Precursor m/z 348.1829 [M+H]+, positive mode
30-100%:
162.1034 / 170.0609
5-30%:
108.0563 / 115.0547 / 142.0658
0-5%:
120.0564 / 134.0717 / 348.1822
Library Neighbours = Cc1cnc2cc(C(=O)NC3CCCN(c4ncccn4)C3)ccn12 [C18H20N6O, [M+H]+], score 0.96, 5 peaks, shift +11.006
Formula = C20H21N5O
Fragments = 170.0609 C11H8NO+; 162.1034 C9H12N3+; 142.0658 C10H8N+; 108.0563 C5H6N3+
Name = 2-methyl-N-{[1-(pyridazin-3-yl)pyrrolidin-2-yl]methyl}quinoline-6-carboxamide
Smiles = Cc1ccc2cc(C(=O)NCC3CCCN3c3cccnn3)ccc2n1
Instrument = Bruker timsTOF Pro 2
Collision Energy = 40 eV
Ccs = 188.9
